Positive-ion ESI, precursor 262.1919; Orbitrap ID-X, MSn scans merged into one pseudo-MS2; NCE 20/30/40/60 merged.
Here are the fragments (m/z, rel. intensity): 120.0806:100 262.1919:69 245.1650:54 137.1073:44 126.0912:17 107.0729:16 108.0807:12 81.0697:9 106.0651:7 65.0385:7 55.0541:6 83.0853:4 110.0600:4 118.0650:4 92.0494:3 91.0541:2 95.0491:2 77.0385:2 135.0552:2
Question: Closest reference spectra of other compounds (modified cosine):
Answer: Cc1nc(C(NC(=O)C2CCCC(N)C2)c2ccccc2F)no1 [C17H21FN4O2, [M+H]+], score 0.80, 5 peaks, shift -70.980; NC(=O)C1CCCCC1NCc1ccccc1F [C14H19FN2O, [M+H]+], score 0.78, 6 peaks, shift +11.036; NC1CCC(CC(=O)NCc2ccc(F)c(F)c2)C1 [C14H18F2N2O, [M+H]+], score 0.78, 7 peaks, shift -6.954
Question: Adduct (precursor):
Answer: [M+H]+
Question: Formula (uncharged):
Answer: C15H23N3O
Question: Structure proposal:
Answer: C(=O)(NCCc1cnccc1C)C1CCC(N)CC1
